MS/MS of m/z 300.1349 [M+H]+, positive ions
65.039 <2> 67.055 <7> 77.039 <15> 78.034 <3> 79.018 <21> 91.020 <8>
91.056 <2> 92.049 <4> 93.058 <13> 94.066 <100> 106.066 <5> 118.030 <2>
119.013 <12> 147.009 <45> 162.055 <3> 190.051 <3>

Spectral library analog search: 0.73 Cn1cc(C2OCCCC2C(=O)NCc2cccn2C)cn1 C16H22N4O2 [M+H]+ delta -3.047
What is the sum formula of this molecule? C16H17N3O3
What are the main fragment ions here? 147.009 C8H3O3+; 119.013 C7H3O2+; 106.066 C7H8N+; 94.066 C6H8N+; 93.058 C6H7N+; 92.049 C6H6N+; 91.020 C6H3O+; 77.039 C6H5+
Characteristic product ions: 77.039 = phenyl
Unsaturation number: 10
Structure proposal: O=C(NCCc1ccc[nH]1)c1ccc2c(c1)C(=O)NCCO2
Which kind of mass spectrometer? Bruker timsTOF Pro 2
Which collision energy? 60 eV
CCS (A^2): 175.4
